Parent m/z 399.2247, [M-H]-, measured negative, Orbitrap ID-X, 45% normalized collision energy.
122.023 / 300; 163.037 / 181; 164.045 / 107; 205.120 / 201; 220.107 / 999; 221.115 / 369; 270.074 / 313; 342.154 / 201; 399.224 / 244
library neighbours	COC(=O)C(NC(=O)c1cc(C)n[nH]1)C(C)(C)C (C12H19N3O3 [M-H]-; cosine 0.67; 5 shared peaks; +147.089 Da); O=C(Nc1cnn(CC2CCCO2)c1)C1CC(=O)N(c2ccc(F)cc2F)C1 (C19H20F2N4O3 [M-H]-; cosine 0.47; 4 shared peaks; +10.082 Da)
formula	C19H28N8O2
smiles	CCCCNc1nc(N)c2[nH]c(=O)n(Cc3ccc(OCCN(C)C)nc3)c2n1
